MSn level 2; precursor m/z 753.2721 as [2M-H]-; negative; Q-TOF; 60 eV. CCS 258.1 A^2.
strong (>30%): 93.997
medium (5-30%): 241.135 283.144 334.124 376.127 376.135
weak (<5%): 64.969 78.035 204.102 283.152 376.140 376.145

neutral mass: 377.1409
formula: C18H23N3O4S
rdbe: 9
smiles: CNS(=O)(=O)c1cc(C(=O)N2CCCCCC2c2ccncc2)c(C)o1
name: N,5-dimethyl-4-[2-(pyridin-4-yl)azepane-1-carbonyl]furan-2-sulfonamide
